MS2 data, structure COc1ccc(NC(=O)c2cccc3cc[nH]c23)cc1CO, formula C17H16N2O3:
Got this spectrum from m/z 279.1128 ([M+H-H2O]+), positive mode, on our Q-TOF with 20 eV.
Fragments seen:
Big peaks	144.058 246.080 263.082 279.113
